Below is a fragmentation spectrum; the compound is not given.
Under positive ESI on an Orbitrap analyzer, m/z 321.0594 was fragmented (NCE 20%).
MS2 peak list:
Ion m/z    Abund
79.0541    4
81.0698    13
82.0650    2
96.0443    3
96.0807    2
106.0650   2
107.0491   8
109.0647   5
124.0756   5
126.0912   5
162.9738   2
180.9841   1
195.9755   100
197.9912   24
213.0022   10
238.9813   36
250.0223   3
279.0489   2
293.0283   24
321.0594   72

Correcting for [M+H]+, the parent compound comes out at 321.0594 - 1.0073 = 320.0521 Da.
Allowing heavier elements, C15H17BrN2O fits at -0.9 ppm (RDBE 8).
Major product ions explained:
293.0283 C13H14BrN2O+, loss of ethylene (C2H4)
238.9813 C9H8BrN2O+, loss of C6H10
197.9912 C8H9BrN+, loss of C7H9NO
195.9755 C8H7BrN+, loss of C7H11NO
81.0698 C6H9+, loss of C9H9BrN2O
Portions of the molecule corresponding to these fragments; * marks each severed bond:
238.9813 *C(=O)NN=C(C)c1ccc(Br)cc1
197.9912 *N=C(C)c1ccc(Br)cc1
195.9755 *N=C(C)c1ccc(Br)cc1
81.0698 *C1CC12CCC2
The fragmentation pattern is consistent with CC(=NNC(=O)C1CC12CCC2)c1ccc(Br)cc1, formula C15H17BrN2O.
